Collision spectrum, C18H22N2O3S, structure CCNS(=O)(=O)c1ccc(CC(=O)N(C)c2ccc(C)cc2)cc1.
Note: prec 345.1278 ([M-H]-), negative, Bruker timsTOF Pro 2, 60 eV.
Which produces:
big peaks (over 30%): 63.9631; 64.9713; 120.0816; 132.0451. mid-size peaks (5 to 30%): 108.0120; 145.0519; 146.0602; 154.0104; 223.0987.
Collision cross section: 180.3
